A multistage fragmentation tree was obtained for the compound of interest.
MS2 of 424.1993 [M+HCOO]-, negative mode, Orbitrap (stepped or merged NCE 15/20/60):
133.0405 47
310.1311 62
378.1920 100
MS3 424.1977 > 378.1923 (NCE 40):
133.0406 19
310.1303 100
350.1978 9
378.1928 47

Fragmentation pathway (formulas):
C22H26N5O4- -(CH2O2)-> C21H24N5O2-
Formula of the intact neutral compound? C21H25N5O2. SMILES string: CN(C)c1cc(CNC(=O)c2ccc3c(c2)[nH]c(=O)n3C2CCCC2)ccn1.
